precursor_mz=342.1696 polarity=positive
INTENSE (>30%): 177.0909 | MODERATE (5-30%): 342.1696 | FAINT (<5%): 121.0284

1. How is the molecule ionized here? [M+H]+
2. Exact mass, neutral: 341.1627
3. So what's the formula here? C20H23NO4
4. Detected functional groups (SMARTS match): amide; benzene ring
5. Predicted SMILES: CCCCOc1ccc(C(=O)NCC2COc3ccccc3O2)cc1
6. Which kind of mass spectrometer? Orbitrap ID-X
7. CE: NCE 15%
